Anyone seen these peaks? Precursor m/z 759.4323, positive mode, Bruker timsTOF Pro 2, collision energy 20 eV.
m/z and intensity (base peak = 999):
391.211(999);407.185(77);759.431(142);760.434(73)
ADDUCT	[2M+Na]+
FORMULA	C21H28N4O2
FRAGMENTS	391.211 C21H28N4NaO2+
